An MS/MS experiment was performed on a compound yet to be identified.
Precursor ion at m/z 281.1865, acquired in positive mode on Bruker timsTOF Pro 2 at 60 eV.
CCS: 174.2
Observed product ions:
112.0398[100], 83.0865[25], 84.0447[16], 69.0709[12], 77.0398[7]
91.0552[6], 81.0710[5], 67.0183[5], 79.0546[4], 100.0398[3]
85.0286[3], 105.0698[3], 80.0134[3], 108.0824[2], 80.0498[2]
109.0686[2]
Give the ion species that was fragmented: [M+H]+. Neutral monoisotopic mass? 280.1787. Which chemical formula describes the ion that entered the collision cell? C15H25N2O3+. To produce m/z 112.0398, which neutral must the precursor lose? C10H19NO. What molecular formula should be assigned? C15H24N2O3. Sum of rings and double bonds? 5. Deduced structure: COc1cc(CNC(=O)C2CC(C)CC(C)(C)C2)on1.
